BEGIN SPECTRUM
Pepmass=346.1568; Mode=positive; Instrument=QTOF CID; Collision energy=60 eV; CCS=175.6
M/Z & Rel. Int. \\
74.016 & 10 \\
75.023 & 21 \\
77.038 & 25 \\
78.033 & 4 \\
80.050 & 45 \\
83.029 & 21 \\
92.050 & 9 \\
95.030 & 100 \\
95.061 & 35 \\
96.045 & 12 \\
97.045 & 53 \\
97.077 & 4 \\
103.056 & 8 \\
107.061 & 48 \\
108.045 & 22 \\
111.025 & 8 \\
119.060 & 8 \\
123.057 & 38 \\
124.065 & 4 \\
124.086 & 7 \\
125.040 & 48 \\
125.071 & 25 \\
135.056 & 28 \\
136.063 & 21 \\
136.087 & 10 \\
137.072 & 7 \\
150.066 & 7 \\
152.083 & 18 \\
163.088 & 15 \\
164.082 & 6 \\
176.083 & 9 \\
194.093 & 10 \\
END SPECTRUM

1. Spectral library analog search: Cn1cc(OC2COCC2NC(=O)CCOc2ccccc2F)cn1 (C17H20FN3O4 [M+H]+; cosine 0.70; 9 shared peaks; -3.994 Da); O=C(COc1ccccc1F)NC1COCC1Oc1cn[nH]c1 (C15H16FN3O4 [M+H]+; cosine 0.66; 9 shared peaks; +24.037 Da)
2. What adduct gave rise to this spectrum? [M+H]+
3. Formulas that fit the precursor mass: C18H20FN3O3 (+1.9 ppm), C10H19N9O5 (-4.0 ppm), C16H17F2N7 (-5.3 ppm), C14H16FN9O (+9.7 ppm); 59 CHNOPSFCl formulas within 10 ppm
4. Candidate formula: C18H20FN3O3
5. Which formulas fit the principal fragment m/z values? 125.040 C7H6FO+; 97.045 C6H6F+; 95.030 C6H4F+
6. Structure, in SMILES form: CC(=O)N1CCc2c(ncn(CCCOc3ccc(F)cc3)c2=O)C1
7. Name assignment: 7-acetyl-3-[3-(4-fluorophenoxy)propyl]-3H,4H,5H,6H,7H,8H-pyrido[3,4-d]pyrimidin-4-one
